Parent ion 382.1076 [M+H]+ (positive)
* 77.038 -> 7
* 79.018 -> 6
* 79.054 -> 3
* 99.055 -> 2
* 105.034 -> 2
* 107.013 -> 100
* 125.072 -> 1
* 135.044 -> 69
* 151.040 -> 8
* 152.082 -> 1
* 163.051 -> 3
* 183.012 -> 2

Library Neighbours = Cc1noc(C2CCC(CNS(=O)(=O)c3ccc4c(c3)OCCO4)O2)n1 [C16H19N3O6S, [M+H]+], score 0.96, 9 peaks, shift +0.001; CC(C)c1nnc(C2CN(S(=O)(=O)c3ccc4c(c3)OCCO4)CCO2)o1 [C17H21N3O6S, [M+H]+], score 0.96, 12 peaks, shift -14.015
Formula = C16H19N3O6S
Diagnostic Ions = 77.038 = phenyl
Groups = sulfonamide; benzene ring; morpholine
Smiles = CCc1nnc(C2CN(S(=O)(=O)c3ccc4c(c3)OCCO4)CCO2)o1
Instrument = Bruker timsTOF Pro 2
Collision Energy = 60 eV
Ccs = 186.1
